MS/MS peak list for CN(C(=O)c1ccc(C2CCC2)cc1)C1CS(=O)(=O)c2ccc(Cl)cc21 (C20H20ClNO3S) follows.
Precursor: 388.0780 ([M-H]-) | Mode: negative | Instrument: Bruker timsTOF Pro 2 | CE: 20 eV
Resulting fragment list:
131.0861:6 192.0218:33 278.0751:14 288.1424:3 296.0872:4 306.1055:100 324.1166:88 388.0791:38
Ion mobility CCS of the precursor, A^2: 185.3
